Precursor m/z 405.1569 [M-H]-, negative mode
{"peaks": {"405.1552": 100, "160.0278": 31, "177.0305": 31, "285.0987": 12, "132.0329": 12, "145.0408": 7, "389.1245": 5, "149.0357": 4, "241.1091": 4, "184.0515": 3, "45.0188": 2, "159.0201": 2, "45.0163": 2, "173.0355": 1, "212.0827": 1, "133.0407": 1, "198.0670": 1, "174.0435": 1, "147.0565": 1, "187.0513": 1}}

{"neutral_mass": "406.1641", "candidate_formulas": "C22H22N4O4 (+0.2 ppm), C19H23FN4O5 (-2.6 ppm), C25H21F3N2 (-3.7 ppm); 73 CHNOPSFCl formulas within 5 ppm", "formula": "C22H22N4O4", "smiles": "COc1ccnc2[nH]cc(C(=O)C(=O)N3CCN(C(=O)c4ccccc4)CC3C)c12", "instrument": "Orbitrap ID-X", "collision_energy": "NCE 20/45/60 merged"}
